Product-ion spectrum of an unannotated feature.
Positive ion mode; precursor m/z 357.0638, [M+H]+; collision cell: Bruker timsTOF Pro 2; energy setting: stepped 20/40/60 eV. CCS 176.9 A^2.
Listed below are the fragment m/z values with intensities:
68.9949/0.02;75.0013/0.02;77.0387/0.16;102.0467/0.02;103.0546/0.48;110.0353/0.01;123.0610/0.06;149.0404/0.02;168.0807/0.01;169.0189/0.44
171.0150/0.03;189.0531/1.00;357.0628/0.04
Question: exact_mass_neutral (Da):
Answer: 356.0555
Question: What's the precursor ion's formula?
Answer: C14H12F3N4O2S+
Question: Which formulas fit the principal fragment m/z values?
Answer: 189.0531 C9H8F3O+; 103.0546 C8H7+; 77.0387 C6H5+
Question: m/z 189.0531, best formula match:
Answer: C9H8F3O+
Question: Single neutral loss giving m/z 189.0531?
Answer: C5H4N4OS
Question: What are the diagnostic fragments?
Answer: 77.0387 = phenyl
Question: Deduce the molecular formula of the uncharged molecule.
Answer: C14H11F3N4O2S
Question: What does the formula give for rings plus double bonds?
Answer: 10
Question: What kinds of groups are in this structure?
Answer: aniline nitrogen, benzene ring, trifluoromethyl
Question: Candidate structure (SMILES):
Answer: CC(Nc1nnc(-c2ccon2)s1)c1ccc(OC(F)(F)F)cc1
Question: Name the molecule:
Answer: 5-(1,2-oxazol-3-yl)-N-{1-[4-(trifluoromethoxy)phenyl]ethyl}-1,3,4-thiadiazol-2-amine
